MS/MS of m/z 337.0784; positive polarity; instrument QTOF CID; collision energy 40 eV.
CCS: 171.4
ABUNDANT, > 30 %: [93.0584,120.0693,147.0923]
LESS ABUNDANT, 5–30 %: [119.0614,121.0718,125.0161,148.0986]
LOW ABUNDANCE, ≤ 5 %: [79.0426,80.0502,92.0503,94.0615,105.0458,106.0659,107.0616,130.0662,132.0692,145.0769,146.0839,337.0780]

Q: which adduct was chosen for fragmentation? [M+H]+. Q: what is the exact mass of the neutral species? 336.0699. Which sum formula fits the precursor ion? C16H18ClN2O2S+. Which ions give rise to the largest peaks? 147.0923 C9H11N2+; 145.0769 C9H9N2+; 125.0161 C5H5N2S+; 93.0584 C6H7N+; 80.0502 C5H6N+. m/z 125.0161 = C5H5N2S+. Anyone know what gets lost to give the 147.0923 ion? C7H7ClO2S. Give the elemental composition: C16H17ClN2O2S. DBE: 9. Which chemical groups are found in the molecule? sulfonamide, benzene ring, pyridine, pyrrolidine, aryl chloride. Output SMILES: O=S(=O)(Cc1cccc(Cl)c1)N1CCCC1c1ccncc1. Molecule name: 4-{1-[(3-chlorophenyl)methanesulfonyl]pyrrolidin-2-yl}pyridine.
